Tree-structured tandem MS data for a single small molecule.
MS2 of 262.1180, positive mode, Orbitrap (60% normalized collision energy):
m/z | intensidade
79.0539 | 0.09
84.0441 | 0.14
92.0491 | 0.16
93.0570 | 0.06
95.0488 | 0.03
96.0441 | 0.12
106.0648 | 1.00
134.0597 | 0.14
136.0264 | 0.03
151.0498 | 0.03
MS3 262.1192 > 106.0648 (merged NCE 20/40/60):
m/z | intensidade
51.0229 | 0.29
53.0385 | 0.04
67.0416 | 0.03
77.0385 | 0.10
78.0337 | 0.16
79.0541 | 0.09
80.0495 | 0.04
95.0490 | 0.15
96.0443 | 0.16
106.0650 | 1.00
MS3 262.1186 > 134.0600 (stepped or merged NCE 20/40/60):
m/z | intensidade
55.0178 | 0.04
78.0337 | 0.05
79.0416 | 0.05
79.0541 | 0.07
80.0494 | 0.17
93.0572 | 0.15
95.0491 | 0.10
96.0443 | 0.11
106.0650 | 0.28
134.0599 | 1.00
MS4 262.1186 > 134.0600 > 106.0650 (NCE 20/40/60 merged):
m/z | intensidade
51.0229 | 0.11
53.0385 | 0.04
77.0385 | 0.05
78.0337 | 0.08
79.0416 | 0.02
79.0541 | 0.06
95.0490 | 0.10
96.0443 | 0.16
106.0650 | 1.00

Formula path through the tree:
C13H16N3O3+ -(C6H8N2O3)-> C7H8N+
C13H16N3O3+ -(C5H8N2O2)-> C8H8NO+ -(CO)-> C7H8N+
What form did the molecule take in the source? [M+H]+
Top-ranked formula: C13H15N3O3
2D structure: O=C1CCC(NC(=O)CCc2cccnc2)C(=O)N1
